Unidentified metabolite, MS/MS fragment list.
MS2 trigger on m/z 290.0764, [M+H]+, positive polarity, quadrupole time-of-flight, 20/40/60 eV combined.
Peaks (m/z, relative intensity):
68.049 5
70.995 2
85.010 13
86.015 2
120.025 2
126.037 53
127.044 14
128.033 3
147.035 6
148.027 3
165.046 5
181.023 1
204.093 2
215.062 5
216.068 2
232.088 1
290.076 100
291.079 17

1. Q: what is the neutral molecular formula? C14H12FN3OS
2. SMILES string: Cc1nc(C)c(Cn2cnc3cc(F)ccc3c2=O)s1
